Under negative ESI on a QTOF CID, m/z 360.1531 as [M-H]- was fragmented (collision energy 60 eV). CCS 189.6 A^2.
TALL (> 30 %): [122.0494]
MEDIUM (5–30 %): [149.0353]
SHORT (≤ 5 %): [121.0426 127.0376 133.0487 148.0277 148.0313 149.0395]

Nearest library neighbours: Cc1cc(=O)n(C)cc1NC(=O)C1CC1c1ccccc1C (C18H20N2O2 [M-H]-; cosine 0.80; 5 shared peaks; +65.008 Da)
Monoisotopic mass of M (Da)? 361.1602
Which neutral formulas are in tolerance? C19H21F2N3O2 (+0.5 ppm), C11H26ClF2N7S (-6.4 ppm), C12H26F2N3O5P (+7.1 ppm); 64 CHNOPSFCl formulas within 10 ppm
Candidate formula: C19H21F2N3O2
Enter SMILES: COc1ccc(NC(=O)N2CCCC(c3cc(F)ccc3F)C2)c(C)n1
